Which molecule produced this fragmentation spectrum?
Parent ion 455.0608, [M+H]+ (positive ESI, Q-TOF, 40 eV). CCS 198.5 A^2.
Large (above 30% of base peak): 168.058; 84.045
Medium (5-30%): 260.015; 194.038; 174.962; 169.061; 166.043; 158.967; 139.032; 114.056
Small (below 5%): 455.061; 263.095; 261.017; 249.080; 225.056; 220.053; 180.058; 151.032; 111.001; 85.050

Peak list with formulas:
260.015 C10H11ClNO3S+, 168.058 C9H11ClN+, 166.043 C9H9ClN+, 158.967 C6H4ClOS+, 84.045 C4H6NO+
m/z 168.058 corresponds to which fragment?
C9H11ClN+
Loss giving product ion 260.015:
C10H10ClNO
Molecular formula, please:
C20H20Cl2N2O4S
What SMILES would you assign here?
O=C(C1CN(S(=O)(=O)c2ccccc2Cl)CCO1)N1CCc2ccc(Cl)cc2C1
